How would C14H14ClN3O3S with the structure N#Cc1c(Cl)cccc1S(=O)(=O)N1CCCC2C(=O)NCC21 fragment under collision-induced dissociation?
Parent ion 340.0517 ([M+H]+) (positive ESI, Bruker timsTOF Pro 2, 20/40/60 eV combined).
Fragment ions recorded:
79.0548 3
82.0294 3
82.0659 4
83.0737 4
96.0451 4
96.0815 5
110.0609 38
124.0764 21
135.9957 4
139.0872 3
140.0955 4
164.0024 2
199.9573 2
216.9845 2
283.0306 13
340.0526 100
CCS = 171.3
